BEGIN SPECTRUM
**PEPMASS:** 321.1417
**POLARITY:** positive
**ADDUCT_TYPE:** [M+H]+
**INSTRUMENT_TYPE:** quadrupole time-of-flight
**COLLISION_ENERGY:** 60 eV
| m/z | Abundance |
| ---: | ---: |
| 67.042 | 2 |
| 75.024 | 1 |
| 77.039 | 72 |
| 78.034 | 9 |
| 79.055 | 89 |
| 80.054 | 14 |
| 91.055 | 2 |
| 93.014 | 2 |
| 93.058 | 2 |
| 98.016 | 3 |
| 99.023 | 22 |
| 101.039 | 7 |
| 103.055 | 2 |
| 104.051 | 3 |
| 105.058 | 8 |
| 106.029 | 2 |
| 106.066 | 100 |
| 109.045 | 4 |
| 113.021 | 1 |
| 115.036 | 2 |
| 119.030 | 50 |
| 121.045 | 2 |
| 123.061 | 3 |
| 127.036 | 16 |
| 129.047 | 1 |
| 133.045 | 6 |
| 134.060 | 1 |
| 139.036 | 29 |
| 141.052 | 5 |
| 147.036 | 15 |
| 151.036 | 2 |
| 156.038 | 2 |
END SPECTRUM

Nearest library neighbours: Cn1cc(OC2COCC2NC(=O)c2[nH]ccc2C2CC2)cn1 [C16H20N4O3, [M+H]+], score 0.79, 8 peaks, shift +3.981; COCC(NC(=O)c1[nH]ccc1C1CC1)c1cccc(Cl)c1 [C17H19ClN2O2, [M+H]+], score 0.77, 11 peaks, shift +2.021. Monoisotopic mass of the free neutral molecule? 320.1336. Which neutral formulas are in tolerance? C17H18F2N2O2 (+2.5 ppm), C16H23ClF2O2 (-3.3 ppm), C8H22ClFN6O4 (-9.6 ppm); 45 CHNOPSFCl formulas within 10 ppm. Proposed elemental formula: C17H18F2N2O2. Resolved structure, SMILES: COCC(NC(=O)c1[nH]ccc1C1CC1)c1ccc(F)c(F)c1.
